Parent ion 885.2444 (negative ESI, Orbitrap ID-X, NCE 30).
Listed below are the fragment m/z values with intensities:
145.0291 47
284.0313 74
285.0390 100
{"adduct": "[M-H]-", "neutral_mass": "886.2532", "fragments": "145.0291 C9H5O2-", "formula": "C42H46O21", "rdbe": "20", "np_class": "Shikimates and Phenylpropanoids / Flavonoids / Flavonols", "groups": "ester; phenol; alcohol; glycoside; benzene ring", "smiles": "CC1OC(OCC2OC(Oc3c(-c4ccc(O)cc4)oc4cc(OC5OC(C)C(O)C(O)C5O)cc(O)c4c3=O)C(O)C(O)C2OC(=O)C=Cc2ccc(O)cc2)C(O)C(O)C1O", "reported_from": "Eustoma exaltatum"}
